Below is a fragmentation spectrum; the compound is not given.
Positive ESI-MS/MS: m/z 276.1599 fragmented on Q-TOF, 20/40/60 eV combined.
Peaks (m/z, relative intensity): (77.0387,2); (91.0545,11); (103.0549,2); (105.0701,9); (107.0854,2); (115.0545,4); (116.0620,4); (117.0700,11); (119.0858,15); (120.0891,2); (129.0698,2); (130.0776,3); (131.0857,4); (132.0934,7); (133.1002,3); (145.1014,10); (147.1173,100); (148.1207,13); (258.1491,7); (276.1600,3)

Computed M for [M+H]+: 276.1599 - 1.0073 = 275.1526
Formula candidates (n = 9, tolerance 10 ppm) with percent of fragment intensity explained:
C16H21NO3 +1.7 ppm, 91%
C10H22N5O2P +5.5 ppm, 82%
C14H18FN5 -7.3 ppm, 87%
C9H18FN7O2 +7.4 ppm, 87%
C16H21NO3 accounts for m/z 258.1491 as C16H20NO2+, something the runner-up C14H18FN5 cannot do.
The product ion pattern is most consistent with C16H21NO3 (mass error +1.7 ppm, RDBE 7).
Can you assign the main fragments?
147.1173 C11H15+, loss of C5H7NO3
145.1014 C11H13+, loss of C5H9NO3
119.0858 C9H11+, loss of C7H11NO3
117.0700 C9H9+, loss of C7H13NO3
91.0545 C7H7+, loss of C9H15NO3; benzyl/tropylium
Substructures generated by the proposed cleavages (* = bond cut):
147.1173 *CCc1c(C)cc(C)cc1C
145.1014 *CCc1c(C)cc(C)cc1C
119.0858 *c1c(C)cc(C)cc1C
117.0700 *c1c(C)cc(C)cc1C
On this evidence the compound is 1-{[2-(2,4,6-trimethylphenyl)ethyl]carbamoyl}cyclopropane-1-carboxylic acid (C16H21NO3), SMILES Cc1cc(C)c(CCNC(=O)C2(C(=O)O)CC2)c(C)c1.
